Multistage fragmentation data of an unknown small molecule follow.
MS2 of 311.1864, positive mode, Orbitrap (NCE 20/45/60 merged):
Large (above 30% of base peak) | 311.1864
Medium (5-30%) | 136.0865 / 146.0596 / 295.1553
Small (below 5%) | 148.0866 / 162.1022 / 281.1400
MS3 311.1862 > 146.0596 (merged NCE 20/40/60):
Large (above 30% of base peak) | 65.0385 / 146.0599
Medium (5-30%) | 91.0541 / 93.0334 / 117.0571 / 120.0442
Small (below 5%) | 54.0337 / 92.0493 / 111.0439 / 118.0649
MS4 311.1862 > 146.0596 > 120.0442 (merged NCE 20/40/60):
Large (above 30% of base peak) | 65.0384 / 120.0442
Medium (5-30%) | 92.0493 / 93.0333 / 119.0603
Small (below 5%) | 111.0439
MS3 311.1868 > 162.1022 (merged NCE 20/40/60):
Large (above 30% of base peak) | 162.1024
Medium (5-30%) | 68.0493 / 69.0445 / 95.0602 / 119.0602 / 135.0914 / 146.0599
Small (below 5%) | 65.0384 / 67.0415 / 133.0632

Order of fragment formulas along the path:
C18H23N4O+ -(C9H15N3)-> C9H8NO+ -(C2H2)-> C7H6NO+
C18H23N4O+ -(C9H11NO)-> C9H12N3+
adduct: [M+H]+
formula: C18H22N4O
smiles: COc1ccccc1N1CCN(c2ccnc(C3CC3)n2)CC1
